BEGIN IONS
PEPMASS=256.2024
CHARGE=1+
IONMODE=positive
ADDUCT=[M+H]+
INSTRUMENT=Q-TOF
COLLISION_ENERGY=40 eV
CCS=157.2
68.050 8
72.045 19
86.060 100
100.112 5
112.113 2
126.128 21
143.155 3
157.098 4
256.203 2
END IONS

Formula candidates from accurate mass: C13H25N3O2 (+1.7 ppm)
Which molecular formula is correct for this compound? C13H25N3O2
Interpreted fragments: 126.128 C8H16N+; 86.060 C4H8NO+; 72.045 C3H6NO+
Groups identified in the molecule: amide, alcohol, secondary amine, tertiary amine, piperidine, pyrrolidine
Proposed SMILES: CC1CCCCN1CCNC(=O)C1CC(O)CN1
